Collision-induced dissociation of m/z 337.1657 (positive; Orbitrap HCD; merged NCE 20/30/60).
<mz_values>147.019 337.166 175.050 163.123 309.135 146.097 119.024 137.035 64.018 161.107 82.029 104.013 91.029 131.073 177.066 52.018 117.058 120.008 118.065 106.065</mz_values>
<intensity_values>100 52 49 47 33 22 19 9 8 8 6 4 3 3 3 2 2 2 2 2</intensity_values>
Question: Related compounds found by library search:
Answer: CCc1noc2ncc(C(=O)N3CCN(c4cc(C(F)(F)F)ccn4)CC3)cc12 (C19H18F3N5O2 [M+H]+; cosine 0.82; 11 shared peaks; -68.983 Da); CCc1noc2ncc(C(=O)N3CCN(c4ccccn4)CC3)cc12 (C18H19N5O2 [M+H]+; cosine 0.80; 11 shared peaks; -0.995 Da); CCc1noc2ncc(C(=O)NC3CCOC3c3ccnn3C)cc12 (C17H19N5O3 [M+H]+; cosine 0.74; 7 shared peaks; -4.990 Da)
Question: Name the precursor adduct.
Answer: [M+H]+
Question: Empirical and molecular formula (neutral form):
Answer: C19H20N4O2
Question: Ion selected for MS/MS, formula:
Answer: C19H21N4O2+
Question: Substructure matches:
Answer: amide, pyridine, piperidine
Question: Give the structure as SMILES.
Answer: CCc1noc2ncc(C(=O)N3CCC(c4ccccn4)CC3)cc12
